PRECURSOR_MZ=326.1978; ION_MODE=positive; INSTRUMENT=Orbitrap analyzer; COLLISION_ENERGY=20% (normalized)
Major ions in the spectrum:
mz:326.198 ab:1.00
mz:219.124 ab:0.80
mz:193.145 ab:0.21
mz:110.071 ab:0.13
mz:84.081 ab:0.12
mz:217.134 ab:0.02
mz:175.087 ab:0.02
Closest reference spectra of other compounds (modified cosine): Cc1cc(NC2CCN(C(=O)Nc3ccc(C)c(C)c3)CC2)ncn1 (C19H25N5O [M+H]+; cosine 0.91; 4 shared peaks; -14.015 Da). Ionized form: [M+H]+. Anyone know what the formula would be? C18H23N5O. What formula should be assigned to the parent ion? C18H24N5O+. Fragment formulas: 219.124 C11H15N4O+, 193.145 C10H17N4+, 110.071 C5H8N3+. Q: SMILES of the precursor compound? Cc1ccccc1NC(=O)N1CCC(N(C)c2ccncn2)CC1.
